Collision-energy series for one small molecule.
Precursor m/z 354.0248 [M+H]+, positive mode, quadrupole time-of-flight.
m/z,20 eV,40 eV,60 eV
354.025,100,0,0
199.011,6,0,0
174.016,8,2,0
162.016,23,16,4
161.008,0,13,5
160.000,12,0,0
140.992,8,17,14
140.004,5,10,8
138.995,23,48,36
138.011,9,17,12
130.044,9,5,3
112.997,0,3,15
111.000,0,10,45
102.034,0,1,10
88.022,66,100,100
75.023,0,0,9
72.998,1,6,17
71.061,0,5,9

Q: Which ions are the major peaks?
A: 162.016 C4H8N3S2+; 160.000 C4H6N3S2+; 111.000 C6H4Cl+
Q: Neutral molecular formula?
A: C13H12ClN5OS2
Q: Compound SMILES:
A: CN(C)c1nnc(SCc2noc(-c3ccccc3Cl)n2)s1
